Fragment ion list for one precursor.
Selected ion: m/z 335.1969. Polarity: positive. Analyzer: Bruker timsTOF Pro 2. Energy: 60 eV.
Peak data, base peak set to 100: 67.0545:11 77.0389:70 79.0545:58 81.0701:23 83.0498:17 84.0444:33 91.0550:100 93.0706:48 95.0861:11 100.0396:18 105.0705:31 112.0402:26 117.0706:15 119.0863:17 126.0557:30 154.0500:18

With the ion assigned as [M+H]+, the free molecule has mass 335.1969 - 1.0073 = 334.1896.
Accurate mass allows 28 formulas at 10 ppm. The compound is C18H26N2O4 (+1.1 ppm, 7 rings plus double bonds).
So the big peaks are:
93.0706 C7H9+, loss of C11H18N2O4
91.0550 C7H7+, loss of C11H20N2O4
84.0444 C4H6NO+, loss of C14H21NO3
79.0545 C6H7+, loss of C12H20N2O4
77.0389 C6H5+, loss of C12H22N2O4
Verdict: O=C1CCC(=O)N1CCC(=O)N1CC2(CCC2)C1C1CCOCC1 (formula C18H26N2O4).
